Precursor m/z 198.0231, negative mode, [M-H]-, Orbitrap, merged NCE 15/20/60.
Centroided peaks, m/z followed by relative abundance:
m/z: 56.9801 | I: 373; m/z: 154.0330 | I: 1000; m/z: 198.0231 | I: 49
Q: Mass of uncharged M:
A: 199.0303
Q: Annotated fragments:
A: 154.0330 C7H8NOS-
Q: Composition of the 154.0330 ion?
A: C7H8NOS-
Q: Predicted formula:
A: C8H9NO3S
Q: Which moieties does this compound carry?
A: carboxylic acid, thiazole
Q: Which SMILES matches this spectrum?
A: O=C(O)c1cnc(C2CCCO2)s1
